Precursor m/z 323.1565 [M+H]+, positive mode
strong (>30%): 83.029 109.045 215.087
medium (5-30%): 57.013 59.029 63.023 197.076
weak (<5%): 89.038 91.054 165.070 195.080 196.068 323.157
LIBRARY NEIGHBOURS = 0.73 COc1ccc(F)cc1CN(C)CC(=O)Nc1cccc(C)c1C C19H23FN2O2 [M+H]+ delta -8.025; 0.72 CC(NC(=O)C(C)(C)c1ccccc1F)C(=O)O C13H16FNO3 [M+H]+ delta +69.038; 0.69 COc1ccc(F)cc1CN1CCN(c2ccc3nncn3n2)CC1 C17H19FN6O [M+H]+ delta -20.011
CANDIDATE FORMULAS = C17H20F2N2O2 (-0.2 ppm), C8H22F3N6O2P (-0.5 ppm), C20H19FN2O (+3.4 ppm); 21 CHNOPSFCl formulas within 5 ppm
FORMULA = C20H19FN2O
SMILES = Fc1ccccc1COc1ccccc1CNCc1cccnc1
NAME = 1-{2-[(2-fluorobenzyl)oxy]phenyl}-N-(pyridin-3-ylmethyl)methanamine
INSTRUMENT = Orbitrap ID-X, MSn scans merged into one pseudo-MS2
COLLISION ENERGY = merged NCE 20/30/40/60
